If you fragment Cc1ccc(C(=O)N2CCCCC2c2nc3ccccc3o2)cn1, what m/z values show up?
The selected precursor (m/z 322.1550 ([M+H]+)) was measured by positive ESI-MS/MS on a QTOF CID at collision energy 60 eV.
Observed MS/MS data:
{65.039, 5}; {92.050, 100}; {94.066, 3}; {120.045, 33}; {122.061, 3}
